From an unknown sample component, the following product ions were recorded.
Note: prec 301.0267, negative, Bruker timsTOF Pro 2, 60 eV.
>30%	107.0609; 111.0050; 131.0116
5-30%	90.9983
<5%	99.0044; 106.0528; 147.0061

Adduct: [M-H]-
Molecular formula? C12H9F3N2O2S
Any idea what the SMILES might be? Cc1ccncc1NS(=O)(=O)c1cc(F)c(F)c(F)c1
Identify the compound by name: 3,4,5-trifluoro-N-(4-methylpyridin-3-yl)benzene-1-sulfonamide
